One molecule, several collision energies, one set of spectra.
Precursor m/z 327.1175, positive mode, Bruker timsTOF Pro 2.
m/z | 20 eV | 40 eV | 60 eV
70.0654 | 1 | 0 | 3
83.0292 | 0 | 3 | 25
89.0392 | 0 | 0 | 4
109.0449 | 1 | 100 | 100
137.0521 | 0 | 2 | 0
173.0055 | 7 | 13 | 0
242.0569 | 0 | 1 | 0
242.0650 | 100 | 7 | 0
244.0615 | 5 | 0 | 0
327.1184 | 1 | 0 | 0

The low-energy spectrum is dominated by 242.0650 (C11H13FNO2S+), the high-energy spectrum by 109.0449 (C7H6F+).
Precursor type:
[M+H]+
Neutral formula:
C15H19FN2O3S
What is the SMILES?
Cc1cc(F)cc(S(=O)(=O)N2CCCC2C(=O)NC2CC2)c1
